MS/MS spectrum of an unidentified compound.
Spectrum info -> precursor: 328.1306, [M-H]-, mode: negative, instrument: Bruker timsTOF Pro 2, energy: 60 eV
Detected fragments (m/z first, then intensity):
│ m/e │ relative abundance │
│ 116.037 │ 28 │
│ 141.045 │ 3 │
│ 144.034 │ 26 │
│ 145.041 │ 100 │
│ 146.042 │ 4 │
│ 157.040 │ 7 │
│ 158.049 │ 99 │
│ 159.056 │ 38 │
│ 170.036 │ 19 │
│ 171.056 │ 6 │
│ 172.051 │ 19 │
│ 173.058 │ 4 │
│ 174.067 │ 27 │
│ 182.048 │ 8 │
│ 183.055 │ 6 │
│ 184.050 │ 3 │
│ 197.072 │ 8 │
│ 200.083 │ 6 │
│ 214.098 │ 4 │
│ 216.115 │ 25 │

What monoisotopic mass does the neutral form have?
329.1376
Which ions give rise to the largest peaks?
159.056 C9H7N2O-; 158.049 C9H6N2O-; 145.041 C8H5N2O-
Annotate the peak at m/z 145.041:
C8H5N2O-
What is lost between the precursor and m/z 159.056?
C8H11NO3
Suggest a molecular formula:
C17H19N3O4
Translate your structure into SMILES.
CC(C)N(Cc1nc2ccccc2c(=O)[nH]1)C(=O)C1CC1C(=O)O
